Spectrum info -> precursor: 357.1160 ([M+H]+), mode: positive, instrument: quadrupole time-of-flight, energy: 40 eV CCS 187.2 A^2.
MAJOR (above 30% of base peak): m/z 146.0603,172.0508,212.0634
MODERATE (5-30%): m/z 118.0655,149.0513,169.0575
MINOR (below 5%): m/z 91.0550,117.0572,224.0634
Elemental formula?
C18H14F2N4O2
Annotated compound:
2-(difluoromethyl)-N-[(2-oxo-2,3-dihydro-1H-indol-5-yl)methyl]imidazo[1,2-a]pyridine-3-carboxamide
Structure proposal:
O=C1Cc2cc(CNC(=O)c3c(C(F)F)nc4ccccn34)ccc2N1
